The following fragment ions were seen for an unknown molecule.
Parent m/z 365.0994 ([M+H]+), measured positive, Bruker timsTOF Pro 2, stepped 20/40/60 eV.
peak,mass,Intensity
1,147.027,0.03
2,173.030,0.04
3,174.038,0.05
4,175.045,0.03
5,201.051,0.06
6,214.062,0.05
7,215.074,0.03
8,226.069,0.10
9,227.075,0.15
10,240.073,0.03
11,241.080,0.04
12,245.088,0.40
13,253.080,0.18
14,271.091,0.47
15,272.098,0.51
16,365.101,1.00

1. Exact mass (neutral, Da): 364.0915
2. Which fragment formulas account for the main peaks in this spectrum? 272.098 C15H16N2OS+; 271.091 C15H15N2OS+; 253.080 C15H13N2S+; 245.088 C14H15NOS+; 226.069 C14H12NS+
3. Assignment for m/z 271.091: C15H15N2OS+
4. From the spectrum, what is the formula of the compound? C17H20N2O3S2
5. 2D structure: CCS(=O)(=O)N1CCc2cc(-c3csc(C4CCCO4)n3)ccc21
6. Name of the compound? 1-(ethanesulfonyl)-5-[2-(oxolan-2-yl)-1,3-thiazol-4-yl]-2,3-dihydro-1H-indole
